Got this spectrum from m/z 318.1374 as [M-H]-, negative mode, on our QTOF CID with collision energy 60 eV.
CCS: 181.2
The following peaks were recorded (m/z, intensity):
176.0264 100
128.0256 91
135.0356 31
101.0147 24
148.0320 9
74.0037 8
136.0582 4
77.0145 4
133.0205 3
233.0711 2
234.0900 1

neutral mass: 319.1445
formula: C15H18FN5O2
name: N-{3-fluoro-4-[1-(propan-2-yl)-1H-1,2,3,4-tetrazol-5-yl]phenyl}oxolane-2-carboxamide
smiles: CC(C)n1nnnc1-c1ccc(NC(=O)C2CCCO2)cc1F
